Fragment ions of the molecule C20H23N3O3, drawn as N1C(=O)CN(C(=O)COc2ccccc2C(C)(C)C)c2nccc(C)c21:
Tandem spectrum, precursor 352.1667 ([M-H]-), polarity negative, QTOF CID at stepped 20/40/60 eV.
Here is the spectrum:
132.0568   17.1
146.0487   3.6
149.0976   33.9
160.0519   7.2
162.0676   14.1
174.0664   3.0
202.0624   100.0
352.1668   55.9
Ion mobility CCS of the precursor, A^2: 193.1
